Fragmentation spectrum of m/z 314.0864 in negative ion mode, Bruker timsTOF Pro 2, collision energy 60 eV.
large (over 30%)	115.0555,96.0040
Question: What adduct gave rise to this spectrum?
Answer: [M-H]-
Question: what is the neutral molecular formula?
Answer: C17H17NO3S
Question: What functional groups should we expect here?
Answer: carboxylic acid; amide; benzene ring; thiophene
Question: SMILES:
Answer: CC(C(=O)NC1CC(C(=O)O)c2ccccc21)c1cccs1
